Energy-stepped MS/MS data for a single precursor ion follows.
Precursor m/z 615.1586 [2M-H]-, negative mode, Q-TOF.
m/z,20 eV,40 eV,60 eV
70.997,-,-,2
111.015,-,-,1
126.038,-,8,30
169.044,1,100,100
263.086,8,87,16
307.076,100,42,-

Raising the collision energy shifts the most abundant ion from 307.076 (C14H15N2O4S-) to 169.044 (C7H9N2OS-).
- What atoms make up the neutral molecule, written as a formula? C14H16N2O4S
- Assigned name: 5-{[(2-ethyl-4-methyl-1,3-thiazol-5-yl)formamido]methyl}-3-methylfuran-2-carboxylic acid
- Enter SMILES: CCc1nc(C)c(C(=O)NCc2cc(C)c(C(=O)O)o2)s1
